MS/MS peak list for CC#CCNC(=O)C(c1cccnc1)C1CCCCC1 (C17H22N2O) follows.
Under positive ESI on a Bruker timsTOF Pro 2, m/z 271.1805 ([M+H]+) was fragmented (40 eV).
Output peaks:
+++ (over 30%) | 132.082, 120.045
++ (5 to 30%) | 271.181, 175.136, 174.129, 144.082, 130.066, 93.058
